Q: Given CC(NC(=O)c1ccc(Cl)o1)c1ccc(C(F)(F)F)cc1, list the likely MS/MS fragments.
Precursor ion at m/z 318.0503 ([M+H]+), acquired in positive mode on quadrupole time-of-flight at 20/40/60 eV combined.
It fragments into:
abundant, > 30 %	133.0459	146.0013	173.0582	128.9748	153.0519
less abundant, 5–30 %	318.0508
Ion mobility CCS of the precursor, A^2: 169.4
